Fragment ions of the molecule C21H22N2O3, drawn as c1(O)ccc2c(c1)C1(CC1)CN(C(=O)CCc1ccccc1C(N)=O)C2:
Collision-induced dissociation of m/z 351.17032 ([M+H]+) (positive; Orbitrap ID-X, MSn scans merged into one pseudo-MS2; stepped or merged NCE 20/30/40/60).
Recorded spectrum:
data = [(334.14368, 76, "C21H20NO3+"), (176.10705, 49, "C11H14NO+"), (174.09141, 100, "C11H12NO+"), (159.08033, 79, "C11H11O+"), (159.06783, 43, "C10H9NO+"), (144.05693, 32, "C10H8O+"), (131.04909, 42, "C9H7O+"), (115.05421, 35, "C9H7+")]
